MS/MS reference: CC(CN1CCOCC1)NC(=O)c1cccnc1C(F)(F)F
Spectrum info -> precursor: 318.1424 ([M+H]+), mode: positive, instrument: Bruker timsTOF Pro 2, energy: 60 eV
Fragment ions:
Big peaks (above 30% of base peak): 146.0214 [C6H3F3N+] 131.0243 | Mid-size peaks (5-30%): 174.0164 [C7H3F3NO+] 153.0263 [C7H3F2N2+] 151.0307 [C7H4FN2O+] 103.0295 [C6H3N2+] 96.0248 | Small peaks (below 5%): 76.0186 [C5H2N+]
Collision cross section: 165.0
